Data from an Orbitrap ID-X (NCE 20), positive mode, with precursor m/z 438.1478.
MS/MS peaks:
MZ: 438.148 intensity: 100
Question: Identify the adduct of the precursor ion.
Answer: [M+H]+
Question: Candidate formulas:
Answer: C23H23N3O4S (-0.9 ppm), C24H24NO5P (+3.0 ppm), C14H23F4N3O8 (-3.7 ppm), C20H30ClF2NOS2 (-4.6 ppm); 108 CHNOPSFCl formulas within 5 ppm
Question: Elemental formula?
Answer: C23H23N3O4S
Question: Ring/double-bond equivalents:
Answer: 14
